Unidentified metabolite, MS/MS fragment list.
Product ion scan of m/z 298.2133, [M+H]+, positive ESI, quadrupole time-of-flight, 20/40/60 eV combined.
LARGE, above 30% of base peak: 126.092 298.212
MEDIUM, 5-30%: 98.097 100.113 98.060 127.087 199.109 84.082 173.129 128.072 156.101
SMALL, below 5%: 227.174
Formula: C15H27N3O3. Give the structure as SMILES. CCOC(=O)N1CCC(NC(=O)N(CC)CC2CC2)CC1.
